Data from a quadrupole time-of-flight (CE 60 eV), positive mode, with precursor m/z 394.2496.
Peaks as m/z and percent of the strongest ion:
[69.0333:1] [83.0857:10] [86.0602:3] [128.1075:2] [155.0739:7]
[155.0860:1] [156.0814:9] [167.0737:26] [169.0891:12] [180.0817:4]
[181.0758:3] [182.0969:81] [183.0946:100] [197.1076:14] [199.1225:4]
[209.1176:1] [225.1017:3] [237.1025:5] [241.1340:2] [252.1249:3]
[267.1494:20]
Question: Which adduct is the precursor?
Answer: [M+H]+
Question: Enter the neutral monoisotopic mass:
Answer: 393.2416
Question: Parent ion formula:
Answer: C24H32N3O2+
Question: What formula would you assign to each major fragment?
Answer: 267.1494 C17H19N2O+; 182.0969 C13H12N+; 167.0737 C12H9N+
Question: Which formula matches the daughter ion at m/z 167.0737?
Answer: C12H9N+
Question: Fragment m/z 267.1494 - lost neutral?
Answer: C7H13NO
Question: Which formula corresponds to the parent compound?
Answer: C24H31N3O2
Question: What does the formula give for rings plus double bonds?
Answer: 11
Question: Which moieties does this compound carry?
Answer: amide; benzene ring; pyridine
Question: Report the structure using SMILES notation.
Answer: CC(CC(=O)NC(C)c1ccc(-c2ccncc2)cc1)NC(=O)C1CCCCC1
